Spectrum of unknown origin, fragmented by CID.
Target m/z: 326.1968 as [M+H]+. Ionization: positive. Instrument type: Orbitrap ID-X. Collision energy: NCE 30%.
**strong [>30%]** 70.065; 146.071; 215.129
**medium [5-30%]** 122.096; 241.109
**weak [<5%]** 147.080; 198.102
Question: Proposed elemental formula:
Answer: C18H23N5O
Question: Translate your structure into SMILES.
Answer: O=C(NC1CCCC1)N1CCCC1c1nc(-c2ccccc2)n[nH]1
